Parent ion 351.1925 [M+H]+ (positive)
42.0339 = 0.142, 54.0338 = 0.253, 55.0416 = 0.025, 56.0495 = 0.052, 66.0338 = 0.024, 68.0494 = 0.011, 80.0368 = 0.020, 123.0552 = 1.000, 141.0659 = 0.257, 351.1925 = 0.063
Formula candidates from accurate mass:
C19H22N6O (-0.8 ppm), C11H24ClFN10 (-1.6 ppm), C18H32ClFOS (+1.7 ppm); 22 CHNOPSFCl formulas within 5 ppm
Predicted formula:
C19H22N6O
Structure, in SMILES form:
Cc1cc(C(=O)N2CCC(c3nc(-c4ccccc4)n[nH]3)CC2)nn1C
Instrument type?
Orbitrap ID-X, MSn scans merged into one pseudo-MS2
Which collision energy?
NCE 20/40/45/60 merged
